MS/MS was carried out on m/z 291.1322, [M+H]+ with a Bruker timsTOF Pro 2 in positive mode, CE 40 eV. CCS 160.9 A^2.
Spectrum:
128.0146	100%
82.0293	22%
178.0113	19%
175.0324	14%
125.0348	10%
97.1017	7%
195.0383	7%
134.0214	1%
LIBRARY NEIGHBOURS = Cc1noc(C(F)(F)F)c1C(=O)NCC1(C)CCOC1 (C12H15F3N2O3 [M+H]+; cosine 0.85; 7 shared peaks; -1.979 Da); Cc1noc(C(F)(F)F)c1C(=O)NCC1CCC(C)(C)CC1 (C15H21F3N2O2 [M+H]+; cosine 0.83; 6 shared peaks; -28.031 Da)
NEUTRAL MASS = 290.1242
CANDIDATE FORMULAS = C8H15FN8O3 (-0.7 ppm), C13H17F3N2O2 (+2.5 ppm), C10H21F3N2O2S (-9.2 ppm), C12H19FN2O5 (-9.9 ppm); 26 CHNOPSFCl formulas within 10 ppm
FORMULA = C13H17F3N2O2
FRAGMENTS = 178.0113 C6H3F3NO2+, 175.0324 C6H5F2N2O2+, 82.0293 C4H4NO+
SMILES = c1(C(F)(F)F)onc(C)c1C(=O)NC1CCC(C)CC1
